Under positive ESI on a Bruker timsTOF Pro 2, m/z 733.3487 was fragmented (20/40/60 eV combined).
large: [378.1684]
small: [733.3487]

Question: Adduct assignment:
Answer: [2M+Na]+
Question: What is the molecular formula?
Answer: C21H25NO4
Question: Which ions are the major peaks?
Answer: 378.1684 C21H25NNaO4+
Question: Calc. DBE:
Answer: 10
